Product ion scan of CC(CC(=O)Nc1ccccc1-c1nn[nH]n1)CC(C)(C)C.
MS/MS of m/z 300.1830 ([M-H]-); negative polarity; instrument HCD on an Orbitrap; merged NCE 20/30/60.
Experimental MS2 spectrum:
S over 30%: 104.050, 272.176, 300.182
M 5 to 30%: 103.042, 244.170
W up to 5%: 102.034, 131.037, 139.112, 145.053, 156.138
